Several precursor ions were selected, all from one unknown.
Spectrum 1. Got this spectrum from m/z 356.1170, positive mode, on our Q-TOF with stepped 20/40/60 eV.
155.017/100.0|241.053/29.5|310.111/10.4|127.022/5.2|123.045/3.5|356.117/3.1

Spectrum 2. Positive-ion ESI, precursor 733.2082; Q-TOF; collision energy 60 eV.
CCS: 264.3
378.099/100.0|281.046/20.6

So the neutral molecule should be 355.1097 from 356.1170 as [M+H]+; 355.1095 from 733.2082 as [2M+Na]+.
- MolecularFormula: C16H21NO6S
- Major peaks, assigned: from the [M+H]+ precursor, 310.111 C15H20NO4S+, 241.053 C11H13O4S+, 155.017 C7H7O2S+, 127.022 C6H7OS+
- Propose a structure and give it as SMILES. COc1ccc(S(=O)(=O)CC(C)C(=O)N2CCCC2C(=O)O)cc1
